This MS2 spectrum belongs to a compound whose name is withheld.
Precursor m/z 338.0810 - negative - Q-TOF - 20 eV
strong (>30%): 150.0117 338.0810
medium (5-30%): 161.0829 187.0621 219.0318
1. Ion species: [M-H]-
2. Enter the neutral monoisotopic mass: 339.0887
3. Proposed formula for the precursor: C17H13ClN5O-
4. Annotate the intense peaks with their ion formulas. 187.0621 C9H7N4O-; 161.0829 C8H9N4-; 150.0117 C8H5ClN-
5. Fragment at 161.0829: C8H9N4-
6. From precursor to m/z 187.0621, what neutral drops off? C8H6ClN
7. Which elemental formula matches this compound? C17H14ClN5O
8. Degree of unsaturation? 13
9. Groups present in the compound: amide; nitrile; benzene ring; pyridine; indole; aryl chloride
10. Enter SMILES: c12cc(Cl)ccc1c(C(=O)NCCNc1ncccc1C#N)c[nH]2
